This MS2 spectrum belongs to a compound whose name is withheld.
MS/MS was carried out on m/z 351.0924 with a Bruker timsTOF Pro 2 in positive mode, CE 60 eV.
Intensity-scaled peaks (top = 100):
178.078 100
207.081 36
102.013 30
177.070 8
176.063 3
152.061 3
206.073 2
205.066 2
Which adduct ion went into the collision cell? [M+H]+. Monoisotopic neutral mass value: 350.0837. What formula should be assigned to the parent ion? C18H15N4O2S+. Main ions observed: 207.081 C15H11O+, 178.078 C14H10+, 102.013 C2H4N3S+. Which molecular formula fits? C18H14N4O2S. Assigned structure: O=C(Nc1nncs1)NC(c1ccccc1)c1cc2ccccc2o1.
